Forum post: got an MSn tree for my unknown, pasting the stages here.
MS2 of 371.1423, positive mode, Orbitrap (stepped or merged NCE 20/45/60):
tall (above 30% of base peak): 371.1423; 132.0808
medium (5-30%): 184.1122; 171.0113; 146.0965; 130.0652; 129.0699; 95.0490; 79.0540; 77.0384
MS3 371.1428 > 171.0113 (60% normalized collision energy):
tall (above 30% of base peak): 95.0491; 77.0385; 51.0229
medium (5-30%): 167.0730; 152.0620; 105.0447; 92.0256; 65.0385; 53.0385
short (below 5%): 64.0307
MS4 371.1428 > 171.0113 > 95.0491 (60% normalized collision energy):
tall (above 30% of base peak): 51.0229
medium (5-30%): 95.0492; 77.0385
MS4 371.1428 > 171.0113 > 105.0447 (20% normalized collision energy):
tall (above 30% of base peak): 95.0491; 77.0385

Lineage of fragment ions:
C20H23N2O3S+ -(C13H16N2)-> C7H7O3S+ -(CO2S)-> C6H7O+
What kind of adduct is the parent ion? [M+H]+
Identify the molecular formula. C20H22N2O3S
Annotation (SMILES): COc1ccccc1S(=O)(=O)NCC#CCN1CCc2ccccc2C1
